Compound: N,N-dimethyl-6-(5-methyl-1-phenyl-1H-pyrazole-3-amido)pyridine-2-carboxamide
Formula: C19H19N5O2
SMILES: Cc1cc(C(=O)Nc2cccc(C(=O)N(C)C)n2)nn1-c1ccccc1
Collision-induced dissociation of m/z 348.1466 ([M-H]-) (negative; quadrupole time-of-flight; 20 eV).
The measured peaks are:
mz:348.1467 ab:100
mz:190.0628 ab:13
mz:188.0832 ab:5
mz:157.0776 ab:40
mz:116.0507 ab:79
CCS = 189.8
